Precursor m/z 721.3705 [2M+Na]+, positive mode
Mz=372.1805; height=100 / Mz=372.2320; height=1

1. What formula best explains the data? C20H23N5O
2. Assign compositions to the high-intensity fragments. 372.1805 C20H23N5NaO+
3. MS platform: Bruker timsTOF Pro 2
4. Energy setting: 20 eV
5. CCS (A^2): 259.9
